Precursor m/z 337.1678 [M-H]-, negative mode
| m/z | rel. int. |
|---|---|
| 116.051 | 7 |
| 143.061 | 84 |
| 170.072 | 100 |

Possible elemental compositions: C12H22N10S (+0.3 ppm), C19H22N4O2 (+2.4 ppm), C16H32ClO3P (-7.9 ppm); 38 CHNOPSFCl formulas within 10 ppm. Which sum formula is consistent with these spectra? C19H22N4O2. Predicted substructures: urea; benzene ring; pyrimidine. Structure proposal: O=C(Nc1cnc(-c2ccccc2)nc1)NC1CCOC(C2CC2)C1. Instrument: Bruker timsTOF Pro 2. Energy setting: 60 eV. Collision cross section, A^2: 194.5.
